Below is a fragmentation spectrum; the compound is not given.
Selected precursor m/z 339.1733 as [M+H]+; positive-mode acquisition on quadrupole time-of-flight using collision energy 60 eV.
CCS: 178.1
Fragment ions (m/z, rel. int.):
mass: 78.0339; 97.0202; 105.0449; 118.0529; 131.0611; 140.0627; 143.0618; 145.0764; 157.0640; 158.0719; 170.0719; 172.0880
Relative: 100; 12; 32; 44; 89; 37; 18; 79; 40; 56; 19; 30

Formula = C18H19FN6
Smiles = CC1(C)Cc2c(cnn2-c2ccccn2)CN(c2cnc(F)cn2)C1
